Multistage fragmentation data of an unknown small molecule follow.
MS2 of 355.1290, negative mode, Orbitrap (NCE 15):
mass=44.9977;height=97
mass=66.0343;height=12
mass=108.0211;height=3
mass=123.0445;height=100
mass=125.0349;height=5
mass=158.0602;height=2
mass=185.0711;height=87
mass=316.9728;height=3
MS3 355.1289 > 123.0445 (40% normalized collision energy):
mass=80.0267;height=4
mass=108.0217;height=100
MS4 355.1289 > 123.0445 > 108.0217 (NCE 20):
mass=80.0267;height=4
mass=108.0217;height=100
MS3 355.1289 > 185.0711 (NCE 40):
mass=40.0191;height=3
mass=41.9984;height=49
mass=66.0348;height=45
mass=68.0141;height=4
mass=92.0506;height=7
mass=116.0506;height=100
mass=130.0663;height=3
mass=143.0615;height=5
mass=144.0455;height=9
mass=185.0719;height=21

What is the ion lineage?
C19H19N2O5- -(C12H12N2O3)-> C7H7O2- -(CH3)-> C6H4O2-
C19H19N2O5- -(C8H10O4)-> C11H9N2O-
1. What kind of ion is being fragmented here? [M+HCOO]-
2. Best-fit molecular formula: C18H18N2O3
3. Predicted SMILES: COc1ccccc1OCC#CCNC(=O)Nc1ccccc1
